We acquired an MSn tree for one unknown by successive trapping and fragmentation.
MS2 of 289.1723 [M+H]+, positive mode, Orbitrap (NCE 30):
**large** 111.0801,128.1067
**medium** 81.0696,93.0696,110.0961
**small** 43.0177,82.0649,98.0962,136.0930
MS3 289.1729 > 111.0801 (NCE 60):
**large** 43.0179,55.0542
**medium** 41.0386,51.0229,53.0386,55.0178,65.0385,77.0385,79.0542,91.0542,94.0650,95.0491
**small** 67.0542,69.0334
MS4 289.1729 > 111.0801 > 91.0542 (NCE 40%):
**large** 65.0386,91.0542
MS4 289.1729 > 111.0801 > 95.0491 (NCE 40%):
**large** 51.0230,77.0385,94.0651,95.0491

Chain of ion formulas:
C14H23F2N2O2+ -(C7H12F2N2O)-> C7H11O+ -(H4O)-> C7H7+
C14H23F2N2O2+ -(C7H12F2N2O)-> C7H11O+ -(CH4)-> C6H7O+
{"formula": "C14H22F2N2O2", "smiles": "O=C(NC1CCC(F)(F)CC1)NC1CC12CCOCC2"}
